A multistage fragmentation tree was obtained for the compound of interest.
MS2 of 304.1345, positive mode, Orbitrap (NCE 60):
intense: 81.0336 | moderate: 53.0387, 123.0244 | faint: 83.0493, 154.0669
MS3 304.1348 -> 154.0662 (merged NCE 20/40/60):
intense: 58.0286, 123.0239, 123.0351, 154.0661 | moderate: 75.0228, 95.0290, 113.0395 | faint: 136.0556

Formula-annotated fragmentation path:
C17H19FNO3+ -(C9H10O2)-> C8H9FNO+
So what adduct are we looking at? [M+H]+
From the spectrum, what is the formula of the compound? C17H18FNO3
Connectivity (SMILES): O=C(c1ccccc1F)N(Cc1ccco1)C1CCOCC1
